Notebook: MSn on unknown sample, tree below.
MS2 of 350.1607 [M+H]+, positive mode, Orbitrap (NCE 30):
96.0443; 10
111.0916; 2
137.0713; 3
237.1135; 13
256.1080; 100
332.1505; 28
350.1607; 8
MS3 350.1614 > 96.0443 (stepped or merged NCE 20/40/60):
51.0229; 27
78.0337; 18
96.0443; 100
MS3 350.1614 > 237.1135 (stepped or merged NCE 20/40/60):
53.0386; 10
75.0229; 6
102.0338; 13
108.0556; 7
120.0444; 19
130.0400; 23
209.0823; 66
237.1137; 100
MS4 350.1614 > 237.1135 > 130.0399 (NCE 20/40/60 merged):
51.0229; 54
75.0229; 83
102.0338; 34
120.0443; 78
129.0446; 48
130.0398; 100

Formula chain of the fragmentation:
C19H20N5O2+ -(C5H7NO2)-> C14H13N4+
{"formula": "C19H19N5O2", "smiles": "CCn1nc(C)cc1C(=O)Nc1cccc(C(=O)Nc2ccccn2)c1"}
